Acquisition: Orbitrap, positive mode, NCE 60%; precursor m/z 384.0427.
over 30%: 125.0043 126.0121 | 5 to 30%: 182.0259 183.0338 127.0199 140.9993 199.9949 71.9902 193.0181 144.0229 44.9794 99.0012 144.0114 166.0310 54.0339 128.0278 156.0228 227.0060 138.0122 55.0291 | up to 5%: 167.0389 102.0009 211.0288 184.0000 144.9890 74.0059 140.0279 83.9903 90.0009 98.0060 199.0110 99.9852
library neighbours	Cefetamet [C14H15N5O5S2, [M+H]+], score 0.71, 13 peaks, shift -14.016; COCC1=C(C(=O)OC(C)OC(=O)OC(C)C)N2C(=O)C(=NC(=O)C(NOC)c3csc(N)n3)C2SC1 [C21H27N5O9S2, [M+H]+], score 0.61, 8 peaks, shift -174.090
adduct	[M+H]+
candidate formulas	C15H12Cl2FN5O2 (+0.6 ppm), C13H13N5O5S2 (-1.0 ppm), C12H9N5O10 (+1.3 ppm), C11H7F2N9O3S (-1.7 ppm), C21H6F5NO (-4.0 ppm); 91 CHNOPSFCl formulas within 5 ppm
formula	C13H13N5O5S2
fragments	193.0181 C7H5N4OS+; 183.0338 C6H7N4OS+; 144.0229 C4H6N3OS+; 140.9993 C4H3N3OS+; 127.0199 C4H5N3S+; 126.0121 C4H4N3S+; 125.0043 C4H3N3S+; 71.9902 C2H2NS+
class	Beta lactams
name	ceftizoxime
smiles	CON=C(C(=O)NC1C(=O)N2C(C(=O)O)=CCSC12)c1csc(N)n1
